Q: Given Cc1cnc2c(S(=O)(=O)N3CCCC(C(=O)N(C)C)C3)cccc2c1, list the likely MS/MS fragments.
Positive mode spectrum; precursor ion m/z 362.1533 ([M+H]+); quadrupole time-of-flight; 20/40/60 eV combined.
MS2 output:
mz,intensity
115.0548,24
116.0541,3
142.0658,53
174.0377,3
206.0279,30
224.0386,5
317.0971,12
362.1544,100
Collision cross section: 178.8
